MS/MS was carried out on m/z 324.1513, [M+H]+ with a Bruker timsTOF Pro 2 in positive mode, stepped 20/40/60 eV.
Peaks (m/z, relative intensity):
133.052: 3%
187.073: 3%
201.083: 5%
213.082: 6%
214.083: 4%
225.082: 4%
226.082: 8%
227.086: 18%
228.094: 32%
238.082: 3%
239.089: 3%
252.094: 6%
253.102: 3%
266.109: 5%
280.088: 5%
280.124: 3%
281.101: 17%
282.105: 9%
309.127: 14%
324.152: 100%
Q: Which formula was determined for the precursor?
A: C19H19FN3O+
Q: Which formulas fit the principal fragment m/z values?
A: 309.127 C18H16FN3O+; 282.105 C16H13FN3O+; 228.094 C13H11FN3+
Q: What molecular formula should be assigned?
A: C19H18FN3O
Q: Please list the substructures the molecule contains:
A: amide, benzene ring, aryl fluoride, alkyne
Q: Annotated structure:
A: CC(C)C#CC(=O)N1CCc2nnc(-c3cccc(F)c3)cc2C1
Q: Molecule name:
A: 1-[3-(3-fluorophenyl)-5H,6H,7H,8H-pyrido[4,3-c]pyridazin-6-yl]-4-methylpent-2-yn-1-one
